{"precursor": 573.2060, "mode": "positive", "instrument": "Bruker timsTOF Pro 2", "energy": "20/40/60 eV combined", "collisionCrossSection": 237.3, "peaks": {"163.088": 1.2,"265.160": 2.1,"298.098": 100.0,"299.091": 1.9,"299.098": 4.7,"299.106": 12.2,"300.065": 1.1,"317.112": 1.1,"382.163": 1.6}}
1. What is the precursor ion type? [2M+Na]+
2. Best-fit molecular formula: C14H17N3OS
3. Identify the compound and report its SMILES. Cc1ccccc1-n1cnnc1SCC1CCCO1
